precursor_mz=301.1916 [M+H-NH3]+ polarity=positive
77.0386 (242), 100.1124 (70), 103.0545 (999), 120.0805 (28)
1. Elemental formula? C18H27N3O2
2. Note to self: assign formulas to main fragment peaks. 103.0545 C8H7+, 100.1124 C6H14N+, 77.0386 C6H5+
3. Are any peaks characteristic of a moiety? 77.0386 = phenyl
4. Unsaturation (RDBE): 7
5. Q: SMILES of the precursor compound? O=C(NCCC(=O)N1CCCC(C)C1)C(C)(N)c1ccccc1
6. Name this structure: 2-amino-N-[3-(3-methylpiperidin-1-yl)-3-oxopropyl]-2-phenylpropanamide
7. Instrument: Bruker timsTOF Pro 2
8. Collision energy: 60 eV
9. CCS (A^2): 177.0
